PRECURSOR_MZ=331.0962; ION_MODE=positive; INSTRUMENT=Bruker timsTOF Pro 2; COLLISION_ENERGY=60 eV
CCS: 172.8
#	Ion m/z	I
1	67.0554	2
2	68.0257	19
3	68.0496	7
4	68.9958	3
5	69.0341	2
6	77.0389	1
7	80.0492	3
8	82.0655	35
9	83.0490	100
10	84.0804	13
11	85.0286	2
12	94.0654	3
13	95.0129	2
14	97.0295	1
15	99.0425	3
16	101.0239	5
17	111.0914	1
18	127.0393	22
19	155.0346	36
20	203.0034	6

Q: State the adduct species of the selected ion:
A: [M+H]+
Q: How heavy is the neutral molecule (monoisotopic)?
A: 330.0886
Q: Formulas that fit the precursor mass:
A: C13H18N2O6S (+1.1 ppm), C16H14F4O3 (+3.1 ppm), C9H9F3N10O (-7.2 ppm); 83 CHNOPSFCl formulas within 10 ppm
Q: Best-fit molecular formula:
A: C13H18N2O6S
Q: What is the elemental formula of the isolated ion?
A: C13H19N2O6S+
Q: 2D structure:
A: COC(=O)c1cc(S(=O)(=O)N2CCC(C(N)=O)CC2)c(C)o1
